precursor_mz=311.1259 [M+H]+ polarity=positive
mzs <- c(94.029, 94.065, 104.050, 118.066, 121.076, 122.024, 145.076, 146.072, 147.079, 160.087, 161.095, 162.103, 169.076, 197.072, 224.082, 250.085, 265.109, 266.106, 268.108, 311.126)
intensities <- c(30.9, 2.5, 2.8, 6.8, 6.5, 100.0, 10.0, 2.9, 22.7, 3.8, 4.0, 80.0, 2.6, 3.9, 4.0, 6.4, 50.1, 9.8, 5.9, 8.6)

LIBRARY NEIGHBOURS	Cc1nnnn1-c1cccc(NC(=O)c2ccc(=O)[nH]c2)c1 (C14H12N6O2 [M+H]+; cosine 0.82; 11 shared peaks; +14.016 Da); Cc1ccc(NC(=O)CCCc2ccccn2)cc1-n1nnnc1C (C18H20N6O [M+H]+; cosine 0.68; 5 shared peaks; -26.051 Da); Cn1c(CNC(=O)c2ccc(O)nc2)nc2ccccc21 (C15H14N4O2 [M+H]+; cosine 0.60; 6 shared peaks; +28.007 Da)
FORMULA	C15H14N6O2
FRAGMENTS	197.072 C12H9N2O+, 122.024 C6H4NO2+, 118.066 C8H8N+, 94.029 C5H4NO+
GROUPS	amide, benzene ring, pyridine
SMILES	Cc1ccc(NC(=O)c2cccnc2O)cc1-n1nnnc1C
INSTRUMENT	Bruker timsTOF Pro 2
COLLISION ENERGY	stepped 20/40/60 eV
CCS	177.2
